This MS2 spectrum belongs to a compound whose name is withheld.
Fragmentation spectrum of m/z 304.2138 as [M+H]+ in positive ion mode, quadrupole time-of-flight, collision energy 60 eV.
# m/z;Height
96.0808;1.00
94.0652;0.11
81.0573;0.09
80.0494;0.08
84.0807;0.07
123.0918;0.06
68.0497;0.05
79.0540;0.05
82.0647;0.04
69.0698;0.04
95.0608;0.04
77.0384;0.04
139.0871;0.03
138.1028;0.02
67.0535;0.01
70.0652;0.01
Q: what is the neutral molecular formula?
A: C16H25N5O
Q: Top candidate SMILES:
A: Cc1cnn(CC2CCCN2Cc2noc(C(C)(C)C)n2)c1
